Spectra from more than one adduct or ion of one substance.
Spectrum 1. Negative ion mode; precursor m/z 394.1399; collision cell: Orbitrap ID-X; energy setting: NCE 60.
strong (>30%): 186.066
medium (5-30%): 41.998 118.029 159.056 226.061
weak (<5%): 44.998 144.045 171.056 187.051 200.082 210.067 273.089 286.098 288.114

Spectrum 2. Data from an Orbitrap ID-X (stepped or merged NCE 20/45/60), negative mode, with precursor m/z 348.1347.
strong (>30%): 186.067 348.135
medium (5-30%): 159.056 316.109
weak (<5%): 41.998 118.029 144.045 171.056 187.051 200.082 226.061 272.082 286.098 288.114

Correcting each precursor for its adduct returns 349.1417 from 394.1399 as [M+HCOO]-; 349.1420 from 348.1347 as [M-H]-.
Question: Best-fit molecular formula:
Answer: C20H19N3O3
Question: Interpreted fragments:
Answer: from the [M-H]- precursor, 316.109 C19H14N3O2-; 226.061 C12H8N3O2-; 186.067 C10H8N3O-
Question: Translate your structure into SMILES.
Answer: COc1ccccc1CCC(=O)Nc1cnc(-c2cccc(O)c2)nc1
